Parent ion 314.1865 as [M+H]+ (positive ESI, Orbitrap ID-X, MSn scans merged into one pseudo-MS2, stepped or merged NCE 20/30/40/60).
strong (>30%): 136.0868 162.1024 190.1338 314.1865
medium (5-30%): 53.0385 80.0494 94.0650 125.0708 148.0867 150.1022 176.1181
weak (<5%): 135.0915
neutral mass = 313.1790
formula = C18H23N3O2
groups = methoxy; benzene ring; piperidine; pyrimidine
smiles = c1(OC2CCN(c3ncc(C)c(C)n3)CC2)ccc(OC)cc1
